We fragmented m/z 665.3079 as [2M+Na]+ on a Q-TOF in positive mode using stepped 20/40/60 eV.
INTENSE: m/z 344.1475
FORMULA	C18H19N5O
PRECURSOR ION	C36H38N10NaO2+
FRAGMENTS	344.1475 C18H19N5NaO+
